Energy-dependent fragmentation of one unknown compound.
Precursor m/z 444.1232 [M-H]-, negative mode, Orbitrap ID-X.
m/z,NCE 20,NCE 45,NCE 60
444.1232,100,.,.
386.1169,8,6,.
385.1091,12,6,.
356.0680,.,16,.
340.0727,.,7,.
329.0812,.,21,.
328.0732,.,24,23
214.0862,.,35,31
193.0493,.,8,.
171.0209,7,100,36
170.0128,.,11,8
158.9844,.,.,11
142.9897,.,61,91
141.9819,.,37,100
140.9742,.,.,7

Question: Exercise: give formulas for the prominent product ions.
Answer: 385.1091 C21H20ClNO4-, 356.0680 C19H15ClNO4-, 328.0732 C18H15ClNO3-, 171.0209 C8H8ClO2-, 170.0128 C8H7ClO2-
Question: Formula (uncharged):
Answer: C23H24ClNO6
Question: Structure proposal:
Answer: CCOc1cc(C2C3=C(CCCC3=O)NC3=C2C(=O)CCC3)cc(Cl)c1OCC(=O)O
Question: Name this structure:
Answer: [2-chloro-4-(1,8-dioxo-1,2,3,4,5,6,7,8,9,10-decahydro-9-acridinyl)-6-ethoxyphenoxy]acetic acid
